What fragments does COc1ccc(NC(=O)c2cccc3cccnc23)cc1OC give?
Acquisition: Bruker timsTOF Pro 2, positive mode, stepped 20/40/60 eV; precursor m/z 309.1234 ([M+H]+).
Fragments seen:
+++ [above 30% of base peak] at m/z 128.050 [C9H6N+], 156.045 [C10H6NO+].
++ [5-30%] at m/z 101.039, 291.113 [C18H15N2O2+], 309.124 [C18H17N2O3+].
+ [below 5%] at m/z 77.039 [C6H5+], 155.061 [C10H7N2+].
